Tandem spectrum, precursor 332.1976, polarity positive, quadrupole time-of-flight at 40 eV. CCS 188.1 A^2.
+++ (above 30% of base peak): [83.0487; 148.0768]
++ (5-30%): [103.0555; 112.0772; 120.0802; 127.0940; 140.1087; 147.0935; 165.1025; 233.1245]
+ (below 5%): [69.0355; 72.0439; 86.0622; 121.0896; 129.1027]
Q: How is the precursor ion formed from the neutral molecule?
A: [M+NH4]+
Q: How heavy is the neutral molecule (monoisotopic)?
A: 314.1630
Q: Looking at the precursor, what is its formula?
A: C18H26N3O3+
Q: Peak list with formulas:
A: 148.0768 C9H10NO+; 147.0935 C9H11N2+; 103.0555 C8H7+
Q: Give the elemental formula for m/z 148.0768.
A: C9H10NO+
Q: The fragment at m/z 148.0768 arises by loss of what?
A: C9H16N2O2
Q: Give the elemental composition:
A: C18H22N2O3
Q: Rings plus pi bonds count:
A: 9
Q: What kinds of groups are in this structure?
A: methoxy; secondary amine; aniline nitrogen; benzene ring
Q: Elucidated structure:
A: COc1cc(CNCc2cccc(N(C)C)c2)cc2c1OCO2
Q: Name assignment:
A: 3-({[(7-methoxy-1,3-dioxaindan-5-yl)methyl]amino}methyl)-N,N-dimethylaniline
